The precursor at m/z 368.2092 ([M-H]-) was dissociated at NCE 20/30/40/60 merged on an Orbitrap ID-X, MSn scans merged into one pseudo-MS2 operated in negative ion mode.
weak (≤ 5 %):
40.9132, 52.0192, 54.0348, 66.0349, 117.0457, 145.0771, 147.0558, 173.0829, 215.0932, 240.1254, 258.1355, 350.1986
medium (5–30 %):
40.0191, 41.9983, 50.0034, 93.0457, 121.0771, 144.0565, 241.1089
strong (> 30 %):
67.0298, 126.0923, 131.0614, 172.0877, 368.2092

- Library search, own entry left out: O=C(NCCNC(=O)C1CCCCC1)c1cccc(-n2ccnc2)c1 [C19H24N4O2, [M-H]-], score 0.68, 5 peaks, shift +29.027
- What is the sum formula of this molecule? C20H27N5O2
- Diagnostic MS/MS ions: 41.9983 = cyanate
- Functional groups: amide, pyridine, imidazole
- Structure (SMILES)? c1ccc(CNC(=O)CC(C)NC(=O)C2CCCCC2)c(-n2ccnc2)n1
